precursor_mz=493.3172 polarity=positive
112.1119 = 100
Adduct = [M+H]+
Candidate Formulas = C29H40N4O3 (-0.2 ppm), C25H44F3N2O2P (+1.4 ppm), C18H43ClF2N8O3 (-3.1 ppm); 47 CHNOPSFCl formulas within 5 ppm
Formula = C29H40N4O3
Rdbe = 12
Smiles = CN1CCC(CNc2cc(-c3ccc(C)o3)nc3cc(OCCCN4CCCC4)c(OC)cc23)CC1
Instrument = Orbitrap ID-X
Collision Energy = NCE 30
